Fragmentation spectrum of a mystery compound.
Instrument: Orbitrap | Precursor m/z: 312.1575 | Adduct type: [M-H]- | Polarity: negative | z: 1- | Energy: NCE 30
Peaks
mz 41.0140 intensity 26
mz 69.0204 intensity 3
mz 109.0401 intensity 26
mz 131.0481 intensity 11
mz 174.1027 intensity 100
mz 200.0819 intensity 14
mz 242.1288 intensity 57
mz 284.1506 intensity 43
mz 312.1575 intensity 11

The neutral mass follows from [M-H]- as 312.1575 + 1.0073 = 313.1648 Da.
5 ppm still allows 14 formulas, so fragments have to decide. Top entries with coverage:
C15H27N3S2 +0.4 ppm, 64%
C15H19N7O -1.1 ppm, 100%
C10H19F4N7 +3.1 ppm, 55%
C14H23N3O5 +3.2 ppm, 73%
C12H20FN7O2 -4.7 ppm, 95%
Preferred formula C15H19N7O -- -1.1 ppm, RDBE 10, strongest fragment support.
Reading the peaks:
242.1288 C14H16N3O-, loss of CH2N4
200.0819 C11H10N3O-, loss of C4H8N4
174.1027 C10H12N3-, loss of C5H6N4O
131.0481 C7H5N3-, loss of C8H13N4O
69.0204 CHN4-, loss of C14H17N3O
Which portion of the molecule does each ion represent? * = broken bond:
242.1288 *CCCC(=O)Nc1ccc2nc(C(C)C)[nH]c2c1
200.0819 *C(=O)Nc1ccc2nc(C(C)C)[nH]c2c1
174.1027 *Nc1ccc2nc(C(C)C)[nH]c2c1
131.0481 *Nc1ccc2nc(*)[nH]c2c1
Assigned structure CC(C)c1nc2ccc(NC(=O)CCCn3cnnn3)cc2[nH]1; molecular formula C15H19N7O.
